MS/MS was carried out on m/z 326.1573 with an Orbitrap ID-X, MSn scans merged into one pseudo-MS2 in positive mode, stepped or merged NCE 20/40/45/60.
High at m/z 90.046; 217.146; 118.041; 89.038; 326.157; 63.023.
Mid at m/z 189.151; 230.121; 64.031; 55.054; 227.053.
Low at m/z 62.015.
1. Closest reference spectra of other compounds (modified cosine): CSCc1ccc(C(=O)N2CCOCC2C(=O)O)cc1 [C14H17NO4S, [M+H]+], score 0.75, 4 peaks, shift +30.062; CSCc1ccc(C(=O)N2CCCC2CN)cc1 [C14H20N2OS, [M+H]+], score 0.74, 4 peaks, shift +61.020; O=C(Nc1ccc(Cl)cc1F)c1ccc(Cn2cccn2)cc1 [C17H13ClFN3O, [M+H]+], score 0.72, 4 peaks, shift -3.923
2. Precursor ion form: [M+H]+
3. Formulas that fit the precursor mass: C20H23NOS (0.0 ppm), C12H19N7O4 (+0.5 ppm), C10H21F2N7OS (+1.2 ppm), C14H26Cl2FN3 (+3.8 ppm); 16 CHNOPSFCl formulas within 5 ppm
4. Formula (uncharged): C20H23NOS
5. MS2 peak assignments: 217.146 C14H19NO+; 189.151 C13H19N+; 118.041 C8H6O+; 90.046 C7H6+; 89.038 C7H5+
6. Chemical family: Benzene and substituted derivatives / Benzoic acids and derivatives
7. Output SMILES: C1CCCCN(C(=O)c2ccc(CSc3ccccc3)cc2)C1
